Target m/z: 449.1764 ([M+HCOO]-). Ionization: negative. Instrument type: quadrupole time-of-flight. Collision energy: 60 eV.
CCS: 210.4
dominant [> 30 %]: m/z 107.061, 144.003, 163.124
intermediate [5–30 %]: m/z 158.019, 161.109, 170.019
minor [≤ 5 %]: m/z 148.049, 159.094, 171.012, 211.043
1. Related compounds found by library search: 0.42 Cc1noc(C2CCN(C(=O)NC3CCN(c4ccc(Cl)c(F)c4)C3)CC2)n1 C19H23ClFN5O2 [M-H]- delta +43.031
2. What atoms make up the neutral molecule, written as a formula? C21H26ClFN4O
3. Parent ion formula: C22H27ClFN4O3-
4. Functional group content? amide; aniline nitrogen; benzene ring; pyrrolidine; pyrazole; aryl fluoride; aryl chloride
5. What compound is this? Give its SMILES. CC(C)Cn1ncc(C(=O)NC2CCN(c3ccc(Cl)c(F)c3)C2)c1C1CC1
